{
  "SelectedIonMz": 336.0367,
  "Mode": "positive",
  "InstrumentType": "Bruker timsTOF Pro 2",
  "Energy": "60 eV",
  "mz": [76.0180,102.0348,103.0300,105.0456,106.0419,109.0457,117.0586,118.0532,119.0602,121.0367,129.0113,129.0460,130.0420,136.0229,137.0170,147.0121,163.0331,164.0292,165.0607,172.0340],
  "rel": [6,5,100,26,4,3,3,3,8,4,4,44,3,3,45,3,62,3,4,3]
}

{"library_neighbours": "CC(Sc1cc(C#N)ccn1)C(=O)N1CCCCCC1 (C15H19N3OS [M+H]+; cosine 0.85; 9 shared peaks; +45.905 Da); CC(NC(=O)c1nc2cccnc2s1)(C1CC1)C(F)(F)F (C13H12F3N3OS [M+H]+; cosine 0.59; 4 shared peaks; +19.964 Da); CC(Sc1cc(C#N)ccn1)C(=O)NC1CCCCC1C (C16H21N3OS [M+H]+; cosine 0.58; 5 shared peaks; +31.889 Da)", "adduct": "[M+H]+", "neutral_mass": "335.0295", "formula": "C15H11ClFN3OS", "precursor_ion": "C15H12ClFN3OS+", "rdbe": "11", "smiles": "N#Cc1ccnc(SC(C)C(=O)Nc2cc(Cl)ccc2F)c1"}
